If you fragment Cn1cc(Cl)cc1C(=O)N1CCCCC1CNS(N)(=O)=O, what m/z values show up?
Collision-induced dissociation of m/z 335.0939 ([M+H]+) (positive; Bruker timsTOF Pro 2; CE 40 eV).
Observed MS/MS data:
78.034   22 C5H4N+
87.000   42
114.011   90 C5H5ClN+
141.103   37 C7H13N2O+
142.006   999 C6H5ClNO+
238.111   584 C12H17ClN3+
239.106   187
